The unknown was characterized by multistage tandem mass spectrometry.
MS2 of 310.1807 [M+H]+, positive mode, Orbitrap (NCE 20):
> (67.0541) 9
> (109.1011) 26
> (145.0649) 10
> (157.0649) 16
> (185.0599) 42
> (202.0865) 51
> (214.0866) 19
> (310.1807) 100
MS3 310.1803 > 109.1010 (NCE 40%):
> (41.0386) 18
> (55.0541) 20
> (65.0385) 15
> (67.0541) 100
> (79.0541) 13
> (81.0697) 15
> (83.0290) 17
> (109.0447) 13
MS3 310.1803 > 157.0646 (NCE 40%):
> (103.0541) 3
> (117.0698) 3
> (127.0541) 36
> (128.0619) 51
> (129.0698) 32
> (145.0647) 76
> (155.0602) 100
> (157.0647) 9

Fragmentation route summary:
C20H24NO2+ -(C12H11NO2)-> C8H13+
C20H24NO2+ -(C9H15NO)-> C11H9O+
formula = C20H23NO2
smiles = O=C(COc1ccc2ccccc2c1)NCCC1=CCCCC1
